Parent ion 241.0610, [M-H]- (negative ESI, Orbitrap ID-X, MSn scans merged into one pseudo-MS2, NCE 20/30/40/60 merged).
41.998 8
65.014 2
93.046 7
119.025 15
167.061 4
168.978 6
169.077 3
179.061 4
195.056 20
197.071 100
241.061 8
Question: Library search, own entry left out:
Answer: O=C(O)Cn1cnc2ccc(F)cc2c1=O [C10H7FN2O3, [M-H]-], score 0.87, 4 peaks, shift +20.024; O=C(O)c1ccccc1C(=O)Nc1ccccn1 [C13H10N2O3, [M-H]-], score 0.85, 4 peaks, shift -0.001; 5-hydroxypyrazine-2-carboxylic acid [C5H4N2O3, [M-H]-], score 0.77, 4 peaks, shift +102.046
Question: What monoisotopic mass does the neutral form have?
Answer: 242.0691
Question: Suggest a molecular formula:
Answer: C13H10N2O3
Question: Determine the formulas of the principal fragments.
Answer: 197.071 C12H9N2O-; 195.056 C12H7N2O-; 119.025 C6H3N2O-
Question: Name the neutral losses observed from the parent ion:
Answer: CO2 (carbon dioxide) to 197.071, CH2O2 (formic acid (or H2O + CO)) to 195.056
Question: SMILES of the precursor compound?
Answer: O=C(Nc1cnccc1C(=O)O)c1ccccc1
